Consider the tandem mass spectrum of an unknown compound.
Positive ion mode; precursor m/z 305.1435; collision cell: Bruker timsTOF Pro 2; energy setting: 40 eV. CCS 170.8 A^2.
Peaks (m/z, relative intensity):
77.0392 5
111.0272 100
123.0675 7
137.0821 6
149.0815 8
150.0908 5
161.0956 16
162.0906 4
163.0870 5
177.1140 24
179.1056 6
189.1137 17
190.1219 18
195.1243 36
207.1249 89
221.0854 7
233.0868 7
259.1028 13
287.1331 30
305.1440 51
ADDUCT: [M+H]+
FORMULA: C15H20N4OS
SMILES: OCC1CCCN1c1cc(NCCc2cccs2)ncn1
